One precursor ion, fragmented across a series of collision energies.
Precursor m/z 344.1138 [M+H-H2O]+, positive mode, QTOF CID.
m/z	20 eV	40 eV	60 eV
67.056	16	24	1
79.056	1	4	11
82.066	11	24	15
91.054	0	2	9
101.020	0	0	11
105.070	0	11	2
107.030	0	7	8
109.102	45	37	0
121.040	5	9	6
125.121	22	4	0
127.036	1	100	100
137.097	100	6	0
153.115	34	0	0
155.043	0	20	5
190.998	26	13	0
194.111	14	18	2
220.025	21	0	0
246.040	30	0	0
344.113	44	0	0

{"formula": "C16H21F2NO4S", "smiles": "O=C(O)C1CCCCCCC1NS(=O)(=O)c1ccc(C(F)F)cc1"}
